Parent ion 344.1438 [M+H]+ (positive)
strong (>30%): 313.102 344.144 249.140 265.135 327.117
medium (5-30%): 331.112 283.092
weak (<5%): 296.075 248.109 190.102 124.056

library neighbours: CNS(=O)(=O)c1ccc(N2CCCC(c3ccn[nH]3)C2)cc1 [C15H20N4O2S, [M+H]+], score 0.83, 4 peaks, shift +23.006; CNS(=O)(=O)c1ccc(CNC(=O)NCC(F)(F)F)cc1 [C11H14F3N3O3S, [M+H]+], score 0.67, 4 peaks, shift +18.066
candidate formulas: C15H22FN3O3S (-0.2 ppm), C16H15F2N7 (+2.4 ppm), C12H20F3N3O5 (+3.0 ppm), C10H25N5O4S2 (+5.0 ppm), C19H22NO3P (+8.1 ppm); 57 CHNOPSFCl formulas within 10 ppm
formula: C15H22FN3O3S
fragments: 327.117 C15H20FN2O3S+; 313.102 C14H18FN2O3S+; 283.092 C13H16FN2O2S+; 249.140 C14H18FN2O+
neutral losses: H3N (ammonia) to 327.117; CH5N (methylamine) to 313.102
smiles: CNS(=O)(=O)c1ccc(N2CCCC(CC(N)=O)CC2)c(F)c1
instrument: Bruker timsTOF Pro 2
collision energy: 20 eV
ccs: 181.1
